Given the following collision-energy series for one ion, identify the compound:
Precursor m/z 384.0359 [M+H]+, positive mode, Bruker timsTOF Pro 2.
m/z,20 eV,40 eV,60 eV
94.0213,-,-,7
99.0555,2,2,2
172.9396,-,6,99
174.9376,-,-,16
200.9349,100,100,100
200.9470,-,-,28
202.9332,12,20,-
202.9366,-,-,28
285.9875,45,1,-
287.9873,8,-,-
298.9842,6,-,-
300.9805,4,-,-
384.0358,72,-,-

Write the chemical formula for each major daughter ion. 285.9875 C11H10BrFNO2+, 202.9366 C9H2BrN+, 200.9349 C7H3BrFO+, 172.9396 C6H3BrF+. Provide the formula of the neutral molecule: C15H15BrFN3O3. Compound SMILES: CCc1nnc(C2CC(O)CN2C(=O)c2ccc(F)c(Br)c2)o1.
